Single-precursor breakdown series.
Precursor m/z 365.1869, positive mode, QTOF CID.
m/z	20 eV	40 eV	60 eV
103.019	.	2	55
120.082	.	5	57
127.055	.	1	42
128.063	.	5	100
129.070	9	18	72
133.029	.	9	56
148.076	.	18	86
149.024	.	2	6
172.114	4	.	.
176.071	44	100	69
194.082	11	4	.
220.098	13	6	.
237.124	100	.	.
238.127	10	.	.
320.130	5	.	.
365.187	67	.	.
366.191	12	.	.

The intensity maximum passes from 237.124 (C12H17N2O3+) at low energy to 128.063 (C10H8+) at high energy.
Question: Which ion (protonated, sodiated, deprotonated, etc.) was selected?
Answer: [M+H]+
Question: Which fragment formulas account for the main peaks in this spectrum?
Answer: 237.124 C12H17N2O3+; 220.098 C12H14NO3+; 176.071 C10H10NO2+; 148.076 C9H10NO+; 133.029 C8H5O2+; 129.070 C10H9+; 128.063 C10H8+; 127.055 C10H7+
Question: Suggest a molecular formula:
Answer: C22H24N2O3
Question: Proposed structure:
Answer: CN(C)C(=O)c1cccc(C(=O)N2CCOC3(CCc4ccccc43)C2)c1
Question: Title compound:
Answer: 3-({2,3-dihydrospiro[indene-1,2'-morpholin]-4'-yl}carbonyl)-N,N-dimethylbenzamide
